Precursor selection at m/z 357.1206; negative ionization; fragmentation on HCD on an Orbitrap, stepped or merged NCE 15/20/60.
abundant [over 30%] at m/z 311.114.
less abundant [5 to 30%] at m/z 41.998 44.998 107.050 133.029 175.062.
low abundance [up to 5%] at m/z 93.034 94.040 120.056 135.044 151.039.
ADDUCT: [M+HCOO]-
FORMULA: C16H16N4O3
SMILES: O1COc2cc(CC(=O)N3CC(Nc4ccncn4)C3)ccc21
